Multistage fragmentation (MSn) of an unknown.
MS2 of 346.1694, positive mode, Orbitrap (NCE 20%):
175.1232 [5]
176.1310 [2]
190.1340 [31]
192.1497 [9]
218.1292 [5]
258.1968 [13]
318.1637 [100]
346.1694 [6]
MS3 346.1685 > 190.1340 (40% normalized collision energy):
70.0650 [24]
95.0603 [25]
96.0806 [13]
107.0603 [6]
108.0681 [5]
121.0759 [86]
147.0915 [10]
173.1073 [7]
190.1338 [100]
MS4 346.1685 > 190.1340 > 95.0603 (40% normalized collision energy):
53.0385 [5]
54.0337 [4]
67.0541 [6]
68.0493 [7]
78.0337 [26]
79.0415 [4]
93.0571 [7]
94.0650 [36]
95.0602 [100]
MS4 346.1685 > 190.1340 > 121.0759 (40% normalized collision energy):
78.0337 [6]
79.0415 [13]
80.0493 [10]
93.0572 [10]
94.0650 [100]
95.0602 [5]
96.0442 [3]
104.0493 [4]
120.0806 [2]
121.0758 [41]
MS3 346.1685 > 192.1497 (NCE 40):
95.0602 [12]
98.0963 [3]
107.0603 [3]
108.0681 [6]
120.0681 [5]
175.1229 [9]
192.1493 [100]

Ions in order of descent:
C17H24N5OS+ -(C6H8N2OS)-> C11H16N3+ -(C6H9N)-> C5H7N2+
C17H24N5OS+ -(C6H8N2OS)-> C11H16N3+ -(C4H7N)-> C7H9N2+
C17H24N5OS+ -(C6H6N2OS)-> C11H18N3+
Ion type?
[M+H]+
What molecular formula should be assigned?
C17H23N5OS
Putative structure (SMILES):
CCCc1nnsc1C(=O)NCC1CCN(c2ccncc2)CC1
